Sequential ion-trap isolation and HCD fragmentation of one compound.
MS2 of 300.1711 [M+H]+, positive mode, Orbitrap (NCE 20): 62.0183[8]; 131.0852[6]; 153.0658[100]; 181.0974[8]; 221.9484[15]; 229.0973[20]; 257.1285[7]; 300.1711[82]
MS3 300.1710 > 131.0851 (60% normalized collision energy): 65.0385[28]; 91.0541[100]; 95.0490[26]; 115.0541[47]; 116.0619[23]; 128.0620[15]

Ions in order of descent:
C17H22N3O2+ -(C7H11N3O2)-> C10H11+
FORMULA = C17H21N3O2
SMILES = CCC1CN(c2ccccc2)CCN1C(=O)c1coc(C)n1
